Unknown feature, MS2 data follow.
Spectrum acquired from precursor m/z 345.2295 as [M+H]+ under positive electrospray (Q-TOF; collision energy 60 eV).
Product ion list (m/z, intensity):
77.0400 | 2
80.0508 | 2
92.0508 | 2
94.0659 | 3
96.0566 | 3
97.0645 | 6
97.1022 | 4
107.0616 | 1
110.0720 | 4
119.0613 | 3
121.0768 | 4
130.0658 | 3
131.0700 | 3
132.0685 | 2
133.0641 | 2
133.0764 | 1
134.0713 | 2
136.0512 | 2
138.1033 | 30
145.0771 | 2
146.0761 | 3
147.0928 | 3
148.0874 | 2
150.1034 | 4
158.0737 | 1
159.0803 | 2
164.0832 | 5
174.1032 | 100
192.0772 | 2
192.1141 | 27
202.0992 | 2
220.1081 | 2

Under [M+H]+, neutral M equals 345.2295 - 1.0073 = 344.2222 Da.
Entry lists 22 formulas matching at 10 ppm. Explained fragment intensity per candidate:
C19H28N4O2 +2.9 ppm, 97%
C9H26F2N10O2 +4.1 ppm, 50%
C12H25FN10O +7.4 ppm, 52%
Of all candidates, C19H28N4O2 explains the product ions best (+2.9 ppm, RDBE 8).
What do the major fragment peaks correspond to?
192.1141 C10H14N3O+, loss of C9H15NO
174.1032 C10H12N3+, loss of C9H17NO2
164.0832 C8H10N3O+, loss of C11H19NO
150.1034 C8H12N3+, loss of C11H17NO2
138.1033 C7H12N3+, loss of C12H17NO2
121.0768 C7H9N2+, loss of C12H20N2O2
97.0645 C6H9O+, loss of C13H20N4O
Parts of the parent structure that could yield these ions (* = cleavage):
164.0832 *C(=O)Nc1[nH]nc(C2CC2)c1C
138.1033 *Nc1[nH]nc(C2CC2)c1C
121.0768 *c1[nH]nc(C2CC2)c1C
In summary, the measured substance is Cc1c(C2CC2)n[nH]c1NC(=O)C1CC(=O)N(C2CCCCCC2)C1, of composition C19H28N4O2.
Chiral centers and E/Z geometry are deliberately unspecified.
